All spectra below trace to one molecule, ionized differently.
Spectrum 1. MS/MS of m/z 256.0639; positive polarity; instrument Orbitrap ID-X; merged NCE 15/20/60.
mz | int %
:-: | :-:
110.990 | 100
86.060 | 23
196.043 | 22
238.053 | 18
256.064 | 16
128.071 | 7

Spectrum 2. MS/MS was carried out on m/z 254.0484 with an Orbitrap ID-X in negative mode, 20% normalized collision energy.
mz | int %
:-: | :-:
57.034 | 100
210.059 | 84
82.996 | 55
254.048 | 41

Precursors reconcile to 255.0566 from 256.0639 as [M+H]+, 255.0557 from 254.0484 as [M-H]-.
Formula: C11H13NO4S
Fragments: from the [M-H]- precursor, 210.059 C10H12NO2S-, 82.996 C4H3S-, 57.034 C3H5O-
Smiles: O=C(O)CC1COCCN1C(=O)c1cccs1
